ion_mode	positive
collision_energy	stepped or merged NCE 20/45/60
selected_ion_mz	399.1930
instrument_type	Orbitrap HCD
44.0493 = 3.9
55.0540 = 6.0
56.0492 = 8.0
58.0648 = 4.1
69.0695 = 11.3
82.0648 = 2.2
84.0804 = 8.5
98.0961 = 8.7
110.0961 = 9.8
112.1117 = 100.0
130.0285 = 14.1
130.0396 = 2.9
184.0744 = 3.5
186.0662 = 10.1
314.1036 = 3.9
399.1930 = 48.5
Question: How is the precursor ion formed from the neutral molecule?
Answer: [M+H]+
Question: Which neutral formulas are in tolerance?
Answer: C23H22N6O (+0.5 ppm), C18H32ClFO6 (-3.6 ppm), C21H27N4O2P (-3.6 ppm), C17H32F2N2O2S2 (-4.0 ppm); 47 CHNOPSFCl formulas within 5 ppm
Question: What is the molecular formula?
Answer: C23H22N6O
Question: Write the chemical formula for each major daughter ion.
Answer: 130.0285 C8H4NO+; 112.1117 C7H14N+; 69.0695 C5H9+
Question: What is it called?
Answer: 4-(3-{1-[2-(PIPERIDIN-1-YL)ETHYL]-1H-1,3-BENZODIAZOL-5-YL}-1,2,4-OXADIAZOL-5-YL)BENZONITRILE
Question: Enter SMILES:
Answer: N#Cc1ccc(-c2nc(-c3ccc4c(c3)ncn4CCN3CCCCC3)no2)cc1
